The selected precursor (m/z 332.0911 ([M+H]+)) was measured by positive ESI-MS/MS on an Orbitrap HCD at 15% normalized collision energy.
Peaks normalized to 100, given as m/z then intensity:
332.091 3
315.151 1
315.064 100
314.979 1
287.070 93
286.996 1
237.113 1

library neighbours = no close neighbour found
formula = C15H14ClN5O2
rdbe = 11
groups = amide; benzene ring; pyrazole; aryl chloride
smiles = C(N)(=O)Cn1nc(C)c2c(C)n(-c3ccccc3Cl)nc2c1=O
